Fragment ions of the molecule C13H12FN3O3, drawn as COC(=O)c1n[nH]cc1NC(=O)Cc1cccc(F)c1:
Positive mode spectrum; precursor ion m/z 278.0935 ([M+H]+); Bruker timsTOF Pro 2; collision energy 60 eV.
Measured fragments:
  mz:83.0303; ab:0.29
  mz:89.0395; ab:0.02
  mz:109.0456; ab:1.00; annotation:C7H6F+
  mz:110.0359; ab:0.38
  mz:126.0339; ab:0.02
